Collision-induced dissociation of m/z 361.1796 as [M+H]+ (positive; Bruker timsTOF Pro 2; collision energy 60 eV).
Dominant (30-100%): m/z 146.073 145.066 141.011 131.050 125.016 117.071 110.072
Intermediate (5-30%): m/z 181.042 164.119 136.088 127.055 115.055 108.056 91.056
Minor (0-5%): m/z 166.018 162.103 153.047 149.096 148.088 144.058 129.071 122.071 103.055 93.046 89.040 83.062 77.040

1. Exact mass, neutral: 360.1717
2. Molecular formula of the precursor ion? C19H26ClN4O+
3. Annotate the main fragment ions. 145.066 C10H9O+, 131.050 C9H7O+, 125.016 C7H6Cl+, 117.071 C9H9+, 110.072 C5H8N3+
4. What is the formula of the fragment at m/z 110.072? C5H8N3+
5. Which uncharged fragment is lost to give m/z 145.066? C9H17ClN4
6. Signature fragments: 125.016 = chlorobenzyl
7. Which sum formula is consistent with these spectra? C19H25ClN4O
8. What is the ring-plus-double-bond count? 9
9. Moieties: secondary amine; aniline nitrogen; benzene ring; piperidine; pyrazole; aryl chloride
10. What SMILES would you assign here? Cc1cc(N2CCC(NC3CCCOc4c(Cl)cccc43)CC2)[nH]n1
